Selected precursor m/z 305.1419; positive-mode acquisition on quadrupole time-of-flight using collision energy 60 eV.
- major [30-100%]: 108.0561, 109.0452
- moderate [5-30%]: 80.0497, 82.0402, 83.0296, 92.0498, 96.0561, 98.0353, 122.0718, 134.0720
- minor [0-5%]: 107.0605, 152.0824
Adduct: [M+H]+
Formula: C15H17FN4O2
Rdbe: 9
Smiles: n1cnc(C2CCC(CNC(=O)Cc3ccccc3F)O2)[nH]1
